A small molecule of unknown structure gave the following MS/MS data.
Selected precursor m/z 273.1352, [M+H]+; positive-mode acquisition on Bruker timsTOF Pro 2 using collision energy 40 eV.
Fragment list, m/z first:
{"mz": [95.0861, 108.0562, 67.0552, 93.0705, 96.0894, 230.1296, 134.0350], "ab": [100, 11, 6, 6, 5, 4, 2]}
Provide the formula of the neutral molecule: C14H16N4O2. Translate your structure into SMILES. NC(=O)c1c[nH]c(-c2noc(C3CC4CCC3C4)n2)c1.
